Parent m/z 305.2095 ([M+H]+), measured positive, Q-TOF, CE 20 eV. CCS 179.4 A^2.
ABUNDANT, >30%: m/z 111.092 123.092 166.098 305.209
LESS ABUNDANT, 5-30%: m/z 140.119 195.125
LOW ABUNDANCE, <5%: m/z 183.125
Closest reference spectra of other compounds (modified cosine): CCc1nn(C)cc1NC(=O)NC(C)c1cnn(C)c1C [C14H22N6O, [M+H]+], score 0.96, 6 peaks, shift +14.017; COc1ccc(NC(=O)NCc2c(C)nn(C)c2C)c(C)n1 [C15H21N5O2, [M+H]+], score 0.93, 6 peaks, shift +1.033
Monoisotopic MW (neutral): 304.2012
Formula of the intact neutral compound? C15H24N6O
Exercise: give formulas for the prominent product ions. 195.125 C9H15N4O+; 166.098 C8H12N3O+; 140.119 C7H14N3+; 123.092 C7H11N2+; 111.092 C6H11N2+
Connectivity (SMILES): CCn1nc(C)c(NC(=O)NCc2c(C)nn(C)c2C)c1C
